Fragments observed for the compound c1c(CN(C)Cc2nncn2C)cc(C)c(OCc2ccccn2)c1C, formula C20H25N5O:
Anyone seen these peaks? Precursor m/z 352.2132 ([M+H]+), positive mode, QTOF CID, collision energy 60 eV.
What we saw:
big peaks [30-100%] at m/z 92.050 [C6H6N+].
mid-size peaks [5-30%] at m/z 105.070 [C8H9+] 168.081 [C12H10N+] 182.097 [C13H12N+] 210.092 [C14H12NO+] 211.099.
small peaks [0-5%] at m/z 130.066 131.073 196.076 [C13H10NO+] 197.083 198.128 [C14H16N+] 224.108 [C15H14NO+].
CCS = 172.5
